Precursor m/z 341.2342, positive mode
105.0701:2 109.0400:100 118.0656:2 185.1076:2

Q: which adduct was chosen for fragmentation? [M+H]+
Which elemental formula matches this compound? C20H28N4O
What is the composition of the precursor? C20H29N4O+
Q: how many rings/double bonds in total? 9
Give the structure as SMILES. CN(Cc1ccccc1CNC(=O)c1cnn(C)c1)C1CCCCC1
Instrument: Bruker timsTOF Pro 2
CE: 40 eV
Collision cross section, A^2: 185.7
